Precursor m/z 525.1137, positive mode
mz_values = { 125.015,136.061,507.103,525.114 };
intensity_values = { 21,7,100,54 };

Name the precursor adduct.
[M+H]+
Based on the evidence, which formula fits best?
C23H20ClF3N4O5
In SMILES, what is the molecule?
Cn1c(=O)n(CCCO)c(=O)c2c1nc(Oc1cccc(OC(F)(F)F)c1)n2Cc1ccc(Cl)cc1
MS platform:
Orbitrap ID-X
Collision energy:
20% (normalized)
